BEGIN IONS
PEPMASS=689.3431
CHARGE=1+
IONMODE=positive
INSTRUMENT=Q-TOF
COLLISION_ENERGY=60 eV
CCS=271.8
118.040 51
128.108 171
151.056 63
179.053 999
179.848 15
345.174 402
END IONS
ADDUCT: [2M+H]+
NEUTRAL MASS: 344.1671
FORMULA: C18H24N4OS
PRECURSOR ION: C36H49N8O2S2+
SMILES: CCSCc1ccc(C(=O)N2CCC(c3n[nH]c(C)n3)CC2)cc1
